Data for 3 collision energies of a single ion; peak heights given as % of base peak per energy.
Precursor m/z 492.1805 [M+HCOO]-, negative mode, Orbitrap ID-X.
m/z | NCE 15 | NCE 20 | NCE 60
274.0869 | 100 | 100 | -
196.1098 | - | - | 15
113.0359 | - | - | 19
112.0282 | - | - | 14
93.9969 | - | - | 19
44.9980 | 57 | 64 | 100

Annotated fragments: 274.0869 C10H16N3O4S-, 196.1098 C9H14N3O2-, 113.0359 C4H5N2O2-, 112.0282 C4H4N2O2-, 93.9969 CH4NO2S-. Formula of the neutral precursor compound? C22H29N3O5S. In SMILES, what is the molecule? CCc1ccc(-c2ccc(C(=O)N(CC(=O)NC)CC3CCN(S(C)(=O)=O)C3)o2)cc1.
